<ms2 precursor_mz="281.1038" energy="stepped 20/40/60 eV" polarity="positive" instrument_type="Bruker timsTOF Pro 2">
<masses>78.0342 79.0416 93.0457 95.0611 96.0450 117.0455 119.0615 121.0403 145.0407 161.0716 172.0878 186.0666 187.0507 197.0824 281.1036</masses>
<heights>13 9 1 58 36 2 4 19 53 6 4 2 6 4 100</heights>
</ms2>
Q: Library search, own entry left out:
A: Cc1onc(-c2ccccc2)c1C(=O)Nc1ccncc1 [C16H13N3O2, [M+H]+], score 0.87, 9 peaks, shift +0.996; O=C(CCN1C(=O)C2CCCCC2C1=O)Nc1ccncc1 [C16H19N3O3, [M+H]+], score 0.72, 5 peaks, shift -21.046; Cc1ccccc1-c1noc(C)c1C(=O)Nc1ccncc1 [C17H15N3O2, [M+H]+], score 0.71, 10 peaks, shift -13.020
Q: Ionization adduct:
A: [M+H]+
Q: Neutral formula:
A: C15H12N4O2
Q: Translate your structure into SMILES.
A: Cc1onc(-c2ccncc2)c1C(=O)Nc1ccncc1
Q: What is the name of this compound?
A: 5-methyl-N,3-bis(pyridin-4-yl)-1,2-oxazole-4-carboxamide
